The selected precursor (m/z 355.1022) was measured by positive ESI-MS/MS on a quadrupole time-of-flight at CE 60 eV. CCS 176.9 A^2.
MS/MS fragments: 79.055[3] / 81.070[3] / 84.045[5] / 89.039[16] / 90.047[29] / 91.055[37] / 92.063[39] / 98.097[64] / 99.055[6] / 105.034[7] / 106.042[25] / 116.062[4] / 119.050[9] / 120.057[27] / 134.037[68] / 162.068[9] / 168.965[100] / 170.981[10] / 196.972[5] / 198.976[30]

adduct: [M+H]+
formula: C16H23BrN2O2
fragments: 168.965 C7H6Br+, 98.097 C6H12N+, 92.063 C7H8+
smiles: Cc1ccc(OCCC(=O)N2CCC(N)CC2C)c(Br)c1
